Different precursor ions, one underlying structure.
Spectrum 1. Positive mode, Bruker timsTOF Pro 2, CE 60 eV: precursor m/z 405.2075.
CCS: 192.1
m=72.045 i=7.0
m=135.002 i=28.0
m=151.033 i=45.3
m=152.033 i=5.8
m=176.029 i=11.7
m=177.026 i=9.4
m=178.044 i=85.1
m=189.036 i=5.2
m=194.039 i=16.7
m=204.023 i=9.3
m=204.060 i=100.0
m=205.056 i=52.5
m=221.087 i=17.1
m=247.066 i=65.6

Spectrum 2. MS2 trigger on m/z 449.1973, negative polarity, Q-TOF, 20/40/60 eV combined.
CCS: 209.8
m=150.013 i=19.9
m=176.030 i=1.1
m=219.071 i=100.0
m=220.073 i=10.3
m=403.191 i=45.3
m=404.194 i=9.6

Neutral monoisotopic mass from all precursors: 404.2002 from 405.2075 as [M+H]+, 404.1991 from 449.1973 as [M+HCOO]-.
formula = C19H28N6O2S
fragments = from the [M+H]+ precursor, 247.066 C11H11N4OS+, 205.056 C9H9N4S+, 204.060 C10H10N3S+, 178.044 C8H8N3S+, 135.002 C6H3N2S+
smiles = C(C)(C)CC(NC(=O)N1CCN(c2ncnc3sccc23)CC1)C(=O)N(C)C
